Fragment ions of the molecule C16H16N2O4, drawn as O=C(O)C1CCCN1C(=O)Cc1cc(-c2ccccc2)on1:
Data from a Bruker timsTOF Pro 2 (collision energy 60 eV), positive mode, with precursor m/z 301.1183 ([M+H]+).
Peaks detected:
<peak_mz>70.065 77.039 91.054 96.044 102.052 103.055 104.051 105.034 117.060 126.047 128.047 130.067</peak_mz>
<y>100 93 3 3 2 45 4 83 3 3 3 15</y>
<assignment>"C4H8N+" "C6H5+" "" "C5H6NO+" "" "" "C7H6N+" "" "C8H7N+" "" "C6H8O3+" "C9H8N+"</assignment>
Ion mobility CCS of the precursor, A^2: 170.6
